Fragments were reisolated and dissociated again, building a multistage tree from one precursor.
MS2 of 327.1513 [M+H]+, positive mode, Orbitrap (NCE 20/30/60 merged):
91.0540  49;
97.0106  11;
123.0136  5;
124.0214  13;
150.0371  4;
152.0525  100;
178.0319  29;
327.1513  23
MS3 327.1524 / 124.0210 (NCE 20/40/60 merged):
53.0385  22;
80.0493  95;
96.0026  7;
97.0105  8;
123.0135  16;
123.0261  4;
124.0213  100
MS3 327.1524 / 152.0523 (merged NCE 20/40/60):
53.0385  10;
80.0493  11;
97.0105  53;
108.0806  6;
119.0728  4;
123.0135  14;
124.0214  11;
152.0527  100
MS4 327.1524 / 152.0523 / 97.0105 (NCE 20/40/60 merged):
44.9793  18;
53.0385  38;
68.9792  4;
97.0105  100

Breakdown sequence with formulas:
C19H23N2OS+, minus C13H17NO gives C6H6NS+
C19H23N2OS+, minus C11H13NO gives C8H10NS+, minus C3H5N gives C5H5S+
FORMULA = C19H22N2OS
SMILES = CCn1c(C(=O)NC(C)CCc2ccccc2)cc2sccc21
NAME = 4-ETHYL-N-(4-PHENYLBUTAN-2-YL)-4H-THIENO[3,2-B]PYRROLE-5-CARBOXAMIDE
